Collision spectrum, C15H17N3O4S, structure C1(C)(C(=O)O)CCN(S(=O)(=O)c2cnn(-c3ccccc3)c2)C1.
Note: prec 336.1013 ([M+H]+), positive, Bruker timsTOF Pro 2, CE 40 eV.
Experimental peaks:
[77.0393,10] <C6H5+>
[82.0656,10] <C5H8N+>
[84.0811,11] <C5H10N+>
[104.0497,66]
[106.0639,7]
[115.0553,92]
[116.0499,20]
[142.0531,13]
[143.0614,60] <C9H7N2+>
[145.0761,15] <C9H9N2+>
[155.0612,11]
[159.0552,4]
[164.0372,14] <C5H10NO3S+>
[207.0241,100] <C9H7N2O2S+>
[251.0010,58]
